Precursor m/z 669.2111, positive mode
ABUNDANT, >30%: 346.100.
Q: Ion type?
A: [2M+Na]+
Q: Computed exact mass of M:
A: 323.1104
Q: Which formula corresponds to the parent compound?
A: C15H18FN3O2S
Q: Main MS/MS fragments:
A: 346.100 C15H18FN3NaO2S+
Q: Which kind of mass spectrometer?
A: Bruker timsTOF Pro 2
Q: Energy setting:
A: 20 eV
Q: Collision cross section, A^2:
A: 238.6
